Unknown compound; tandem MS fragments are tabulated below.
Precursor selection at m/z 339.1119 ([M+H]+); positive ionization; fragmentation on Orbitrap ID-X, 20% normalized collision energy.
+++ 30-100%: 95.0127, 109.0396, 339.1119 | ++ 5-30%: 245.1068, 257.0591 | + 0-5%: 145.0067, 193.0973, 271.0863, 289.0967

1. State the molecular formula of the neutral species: C14H18N4O4S
2. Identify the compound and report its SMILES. C1CN(C(=O)c2ccco2)CCN(S(=O)(=O)c2cnn(C)c2)C1
